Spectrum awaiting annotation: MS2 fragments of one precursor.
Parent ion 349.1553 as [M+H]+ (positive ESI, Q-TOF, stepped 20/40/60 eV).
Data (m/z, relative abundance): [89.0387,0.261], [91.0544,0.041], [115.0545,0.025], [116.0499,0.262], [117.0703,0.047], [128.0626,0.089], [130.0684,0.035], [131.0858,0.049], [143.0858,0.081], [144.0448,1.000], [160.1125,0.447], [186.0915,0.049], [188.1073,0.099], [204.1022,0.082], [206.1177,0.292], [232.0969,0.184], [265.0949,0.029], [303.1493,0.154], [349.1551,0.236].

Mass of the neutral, [M+H]+ basis: 349.1553 - 1.0073 = 348.1480 Da
The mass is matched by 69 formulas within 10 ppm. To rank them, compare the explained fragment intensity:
C21H20N2O3 +1.8 ppm, 98%
C15H21N6O2P +4.8 ppm, 98%
C12H22FN6O3P +1.5 ppm, 97%
Parsimony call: C21H20N2O3 (+1.8 ppm, RDBE 13) beats C15H21N6O2P, which covers the fragments equally but needs more heteroatom kinds.
Product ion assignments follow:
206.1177 C12H16NO2+, loss of C9H5NO
160.1125 C11H14N+, loss of C10H7NO3
144.0448 C9H6NO+, loss of C12H15NO2
116.0499 C8H6N+, loss of C13H15NO3
89.0387 C7H5+, loss of C14H16N2O3
Structure: O=C(c1cc2ccccc2[nH]1)N1CCC(C(=O)O)(c2ccccc2)CC1 (C21H20N2O3).
Positional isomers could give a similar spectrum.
